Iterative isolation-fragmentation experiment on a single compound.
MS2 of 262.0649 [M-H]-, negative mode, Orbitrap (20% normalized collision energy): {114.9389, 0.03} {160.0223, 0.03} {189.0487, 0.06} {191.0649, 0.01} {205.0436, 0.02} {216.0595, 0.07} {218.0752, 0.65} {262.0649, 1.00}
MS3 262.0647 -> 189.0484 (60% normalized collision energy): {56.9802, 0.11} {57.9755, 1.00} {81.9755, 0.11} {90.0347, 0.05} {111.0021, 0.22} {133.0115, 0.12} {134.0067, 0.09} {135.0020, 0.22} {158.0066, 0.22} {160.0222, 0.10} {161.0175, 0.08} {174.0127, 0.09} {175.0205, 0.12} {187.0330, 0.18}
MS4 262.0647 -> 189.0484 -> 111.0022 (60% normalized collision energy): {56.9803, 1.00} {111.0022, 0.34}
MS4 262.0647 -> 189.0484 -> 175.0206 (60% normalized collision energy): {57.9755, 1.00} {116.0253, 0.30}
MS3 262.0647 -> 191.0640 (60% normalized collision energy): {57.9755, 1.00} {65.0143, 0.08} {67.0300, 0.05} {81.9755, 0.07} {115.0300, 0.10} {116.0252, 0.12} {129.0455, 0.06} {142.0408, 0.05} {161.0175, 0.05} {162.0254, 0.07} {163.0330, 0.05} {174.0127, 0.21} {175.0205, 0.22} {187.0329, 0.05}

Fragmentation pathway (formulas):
C12H12N3O2S- -(C2H3NO2)-> C10H9N2S-
C12H12N3O2S- -(C2HNO2)-> C10H11N2S-
Chemical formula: C12H13N3O2S
Write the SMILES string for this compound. C(Nc1ncnc2sc3c(c12)CCCC3)C(=O)O
